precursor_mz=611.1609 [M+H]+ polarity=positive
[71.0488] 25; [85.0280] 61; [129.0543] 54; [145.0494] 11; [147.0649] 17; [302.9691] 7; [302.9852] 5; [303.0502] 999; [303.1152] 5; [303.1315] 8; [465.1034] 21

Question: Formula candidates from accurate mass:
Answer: C27H30O16 (+0.4 ppm), C21H39O14PS2 (+2.9 ppm), C21H25ClF5N10O2P (+4.6 ppm); 506 CHNOPSFCl formulas within 5 ppm
Question: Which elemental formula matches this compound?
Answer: C27H30O16
Question: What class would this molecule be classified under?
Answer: Phenylpropanoids and polyketides > Flavonoids > Flavonoid glycosides
Question: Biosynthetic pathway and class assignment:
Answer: Shikimates and Phenylpropanoids; Flavonoids; Flavonols
Question: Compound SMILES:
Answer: CC1OC(OCC2OC(Oc3c(-c4ccc(O)c(O)c4)oc4cc(O)cc(O)c4c3=O)C(O)C(O)C2O)C(O)C(O)C1O
Question: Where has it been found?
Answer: Hypericum perforatum, Styphnolobium japonicum and others
Question: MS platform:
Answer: Orbitrap ID-X
Question: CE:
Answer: NCE 20
